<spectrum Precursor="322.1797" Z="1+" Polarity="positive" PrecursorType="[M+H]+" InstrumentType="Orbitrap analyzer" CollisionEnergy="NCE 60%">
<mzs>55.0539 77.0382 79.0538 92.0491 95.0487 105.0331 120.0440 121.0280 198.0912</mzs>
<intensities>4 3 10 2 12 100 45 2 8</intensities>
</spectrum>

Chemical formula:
C21H23NO2
SMILES:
C1(CCC(=O)Nc2ccc(C(=O)c3ccccc3)cc2)CCCC1
